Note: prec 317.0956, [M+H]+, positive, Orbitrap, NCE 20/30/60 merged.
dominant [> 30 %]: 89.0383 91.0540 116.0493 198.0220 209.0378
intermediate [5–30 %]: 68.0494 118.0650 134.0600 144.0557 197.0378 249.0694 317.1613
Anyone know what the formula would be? C16H16N2O3S. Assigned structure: Cc1cccc(S(=O)(=O)N2CC3C4C=CC(O4)C3C2)c1C#N.
